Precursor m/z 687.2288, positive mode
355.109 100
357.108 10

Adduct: [2M+Na]+
Neutral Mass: 332.1195
Formula: C17H20N2O3S
Instrument: Bruker timsTOF Pro 2
Collision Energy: stepped 20/40/60 eV
Ccs: 270.9
